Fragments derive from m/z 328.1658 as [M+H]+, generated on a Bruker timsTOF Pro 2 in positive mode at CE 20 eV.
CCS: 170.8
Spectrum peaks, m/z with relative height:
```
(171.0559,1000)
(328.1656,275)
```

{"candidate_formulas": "C18H21N3O3 (+0.7 ppm), C11H21N9OS (-1.4 ppm), C11H27ClN5O2P (-1.7 ppm), C10H25N5O5S (+2.7 ppm), C13H30ClN3S2 (+4.8 ppm); 37 CHNOPSFCl formulas within 10 ppm", "formula": "C18H21N3O3", "precursor_ion": "C18H22N3O3+", "fragments": "171.0559 C10H7N2O+", "smiles": "O=C(c1ccccc1-c1cn[nH]c1)N1CCOC(C2CCCO2)C1", "name": "2-(oxolan-2-yl)-4-[2-(1H-pyrazol-4-yl)benzoyl]morpholine"}
